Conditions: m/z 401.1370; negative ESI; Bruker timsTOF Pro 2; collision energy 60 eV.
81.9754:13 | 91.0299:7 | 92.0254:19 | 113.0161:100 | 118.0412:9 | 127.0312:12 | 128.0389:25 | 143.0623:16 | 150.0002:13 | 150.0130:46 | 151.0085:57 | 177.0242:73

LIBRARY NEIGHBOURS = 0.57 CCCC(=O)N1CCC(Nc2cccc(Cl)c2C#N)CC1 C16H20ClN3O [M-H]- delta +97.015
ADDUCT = [M-H]-
NEUTRAL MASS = 402.1450
FORMULA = C16H21F3N6OS
FRAGMENTS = 177.0242 C7H5N4S-, 151.0085 C5H3N4S-, 150.0130 C6H4N3S-
GROUPS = amide; tertiary amine; thiazole; pyrimidine; trifluoromethyl
SMILES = CC(C(=O)NCC1CC(Nc2ncnc3scnc23)C1)N(C)CC(F)(F)F
